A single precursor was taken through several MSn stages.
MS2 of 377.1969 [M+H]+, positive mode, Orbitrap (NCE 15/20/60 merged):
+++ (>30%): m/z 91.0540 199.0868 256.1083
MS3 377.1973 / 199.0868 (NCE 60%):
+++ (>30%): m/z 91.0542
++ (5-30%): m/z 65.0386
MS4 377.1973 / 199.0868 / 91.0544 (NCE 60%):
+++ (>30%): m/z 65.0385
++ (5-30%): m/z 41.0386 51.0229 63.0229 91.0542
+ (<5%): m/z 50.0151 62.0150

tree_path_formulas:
C22H25N4O2+, minus C10H14N2O gives C12H11N2O+, minus C5H4N2O gives C7H7+
- What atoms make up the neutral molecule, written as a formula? C22H24N4O2
- SMILES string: Cc1cccc(C)c1NC(=O)CNC(=O)c1cnn(Cc2ccccc2)c1C
